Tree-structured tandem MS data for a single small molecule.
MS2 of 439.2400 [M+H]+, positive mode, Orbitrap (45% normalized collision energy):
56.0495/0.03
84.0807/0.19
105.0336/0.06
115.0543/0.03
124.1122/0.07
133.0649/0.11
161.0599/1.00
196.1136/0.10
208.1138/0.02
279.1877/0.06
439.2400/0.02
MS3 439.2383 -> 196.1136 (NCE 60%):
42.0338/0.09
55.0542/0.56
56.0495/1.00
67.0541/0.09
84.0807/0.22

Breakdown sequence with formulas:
C26H32FN2O3+ -(C15H17NO2)-> C11H15FNO+
FORMULA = C26H31FN2O3
SMILES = C1CN(C(=O)CCC(=O)c2ccccc2)CCC1N1CCC(Oc2ccccc2F)CC1
